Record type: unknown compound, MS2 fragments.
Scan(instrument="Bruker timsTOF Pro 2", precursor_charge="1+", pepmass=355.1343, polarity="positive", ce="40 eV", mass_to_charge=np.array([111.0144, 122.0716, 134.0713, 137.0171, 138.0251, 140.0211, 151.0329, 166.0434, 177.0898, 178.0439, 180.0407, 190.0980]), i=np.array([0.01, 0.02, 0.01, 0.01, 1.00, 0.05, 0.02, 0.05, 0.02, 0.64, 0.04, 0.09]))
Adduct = [M+H]+
Formula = C17H18N6OS
Groups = lactam, aniline nitrogen, pyridine, pyrazole, thiazole
Smiles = Cn1cc(-c2csc(CNc3ccc(N4CCCC4=O)cn3)n2)cn1
